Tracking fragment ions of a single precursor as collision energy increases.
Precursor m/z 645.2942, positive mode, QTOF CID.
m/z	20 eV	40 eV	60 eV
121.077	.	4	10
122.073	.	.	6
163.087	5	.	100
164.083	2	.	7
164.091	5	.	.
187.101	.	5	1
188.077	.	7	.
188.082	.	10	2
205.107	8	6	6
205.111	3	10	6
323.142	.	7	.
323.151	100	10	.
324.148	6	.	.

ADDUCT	[2M+H]+
FRAGMENTS	323.151 C18H19N4O2+, 188.082 C10H10N3O+
FORMULA	C18H18N4O2
SMILES	c1ccccc1Cc1nc(CNc2cccc(NC(C)=O)c2)no1
